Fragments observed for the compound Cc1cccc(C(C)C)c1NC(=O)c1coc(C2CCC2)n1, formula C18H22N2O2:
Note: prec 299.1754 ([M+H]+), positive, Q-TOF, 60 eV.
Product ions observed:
strong (>30%): 91.055 [C7H7+] 96.045 [C5H6NO+] 122.024 [C6H4NO2+] 122.061 [C7H8NO+] 130.065 [C9H8N+] 150.056 [C8H8NO2+] 158.097 [C11H12N+]
medium (5-30%): 67.055 77.040 [C6H5+] 79.055 93.058 [C6H7N+] 94.030 [C5H4NO+] 94.066 [C6H8N+] 103.055 105.071 115.055 [C9H7+] 143.073 [C10H9N+] 156.082 [C11H10N+] 157.089 [C11H11N+] 211.088 [C13H11N2O+]
